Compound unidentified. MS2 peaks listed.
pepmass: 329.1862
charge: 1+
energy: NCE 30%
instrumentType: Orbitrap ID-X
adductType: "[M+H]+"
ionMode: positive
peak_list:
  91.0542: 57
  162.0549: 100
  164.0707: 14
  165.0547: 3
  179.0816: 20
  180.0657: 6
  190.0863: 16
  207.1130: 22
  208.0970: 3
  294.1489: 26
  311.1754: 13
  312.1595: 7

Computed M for [M+H]+: 329.1862 - 1.0073 = 328.1789
20 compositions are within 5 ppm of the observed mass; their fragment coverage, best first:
C19H24N2O3 +0.7 ppm, 91%
C13H25N6O2P +3.8 ppm, 79%
C16H25FN2O4 -2.8 ppm, 43%
C14H25ClN6O +3.3 ppm, 41%
Since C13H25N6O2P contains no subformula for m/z 180.0657, and C19H24N2O3 yields C9H10NO3+, the latter is preferred.
Best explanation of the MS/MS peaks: C19H24N2O3 (+0.7 ppm, RDBE 9).
Fragment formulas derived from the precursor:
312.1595 C19H22NO3+, loss of ammonia (H3N)
311.1754 C19H23N2O2+, loss of water (H2O)
294.1489 C19H20NO2+, loss of H5NO
207.1130 C11H15N2O2+, loss of C8H10O
190.0863 C11H12NO2+, loss of C8H13NO
179.0816 C9H11N2O2+, loss of C10H14O
164.0707 C9H10NO2+, loss of C10H15NO
162.0549 C9H8NO2+, loss of C10H17NO
91.0542 C7H7+, loss of C12H18N2O3; benzyl/tropylium
Superclass/class: Benzenoids > Benzene and substituted derivatives > Benzoic acids and derivatives
Which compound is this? labetalol, C19H24N2O3, SMILES CC(CCc1ccccc1)NCC(O)c1ccc(O)c(C(N)=O)c1.
Stereochemistry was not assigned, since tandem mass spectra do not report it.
